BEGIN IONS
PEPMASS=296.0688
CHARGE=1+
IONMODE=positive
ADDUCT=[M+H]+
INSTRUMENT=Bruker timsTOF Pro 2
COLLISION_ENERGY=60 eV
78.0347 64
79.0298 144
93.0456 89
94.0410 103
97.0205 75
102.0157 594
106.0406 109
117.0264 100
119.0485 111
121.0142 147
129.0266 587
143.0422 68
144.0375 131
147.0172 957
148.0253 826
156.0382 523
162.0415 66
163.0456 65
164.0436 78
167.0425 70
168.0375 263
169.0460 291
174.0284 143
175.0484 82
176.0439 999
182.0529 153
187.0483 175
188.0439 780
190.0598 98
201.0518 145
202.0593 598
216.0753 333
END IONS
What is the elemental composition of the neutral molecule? C10H12F3N3O2S
Connectivity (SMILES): O=S1(=O)CCCN(c2nccc(C(F)(F)F)n2)CC1
